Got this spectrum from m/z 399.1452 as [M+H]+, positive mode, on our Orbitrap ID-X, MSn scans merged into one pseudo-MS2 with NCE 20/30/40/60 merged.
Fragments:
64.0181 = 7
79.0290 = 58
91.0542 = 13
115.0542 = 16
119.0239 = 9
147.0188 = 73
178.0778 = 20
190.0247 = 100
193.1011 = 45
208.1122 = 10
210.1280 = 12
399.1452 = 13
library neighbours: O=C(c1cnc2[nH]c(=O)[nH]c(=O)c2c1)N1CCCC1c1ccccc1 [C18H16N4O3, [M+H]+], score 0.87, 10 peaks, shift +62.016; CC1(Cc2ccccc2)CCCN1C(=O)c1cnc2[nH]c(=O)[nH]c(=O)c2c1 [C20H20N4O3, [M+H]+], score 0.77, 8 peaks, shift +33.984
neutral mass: 398.1379
formula: C23H18N4O3
smiles: O=C(c1cnc2[nH]c(=O)[nH]c(=O)c2c1)N1Cc2ccccc2C(c2ccccc2)C1
